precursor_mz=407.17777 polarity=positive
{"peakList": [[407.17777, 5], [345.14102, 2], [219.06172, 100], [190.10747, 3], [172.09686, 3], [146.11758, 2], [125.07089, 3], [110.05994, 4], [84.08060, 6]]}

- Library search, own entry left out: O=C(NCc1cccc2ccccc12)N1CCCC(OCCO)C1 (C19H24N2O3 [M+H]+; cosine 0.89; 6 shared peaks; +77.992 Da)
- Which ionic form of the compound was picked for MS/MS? [M+H]+
- So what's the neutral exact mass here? 406.1704
- Formula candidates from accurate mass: C21H24F2N2O4 (+0.2 ppm), C14H32FN2O6PS (+0.5 ppm), C20H22N8S (+4.1 ppm), C16H27FN4O5S (+4.6 ppm); 70 CHNOPSFCl formulas within 5 ppm
- Proposed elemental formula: C21H24F2N2O4
- Which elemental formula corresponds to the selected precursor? C21H25F2N2O4+
- Are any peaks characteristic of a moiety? 84.08060 = tetrahydropyridinium (piperidine type)
- Rings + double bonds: 10
- Resolved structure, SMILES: O=C(NCc1ccc(Oc2ccccc2F)c(F)c1)N1CCC(OCCO)CC1
- Which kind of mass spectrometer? Orbitrap ID-X
- CE: NCE 15
